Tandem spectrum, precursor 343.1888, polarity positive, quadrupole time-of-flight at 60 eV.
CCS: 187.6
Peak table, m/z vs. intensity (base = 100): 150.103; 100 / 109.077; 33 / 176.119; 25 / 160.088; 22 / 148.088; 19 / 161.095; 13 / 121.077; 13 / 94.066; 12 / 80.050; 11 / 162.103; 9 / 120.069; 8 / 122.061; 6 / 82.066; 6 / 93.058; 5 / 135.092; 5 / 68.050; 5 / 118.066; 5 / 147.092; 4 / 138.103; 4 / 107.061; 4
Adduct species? [M+H]+. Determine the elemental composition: C17H22N6O2. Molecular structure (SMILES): Cc1noc(C2CC(=O)N(C3CN(c4nc(C)nc(C)c4C)C3)C2)n1. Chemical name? 4-(3-methyl-1,2,4-oxadiazol-5-yl)-1-[1-(2,5,6-trimethylpyrimidin-4-yl)azetidin-3-yl]pyrrolidin-2-one.
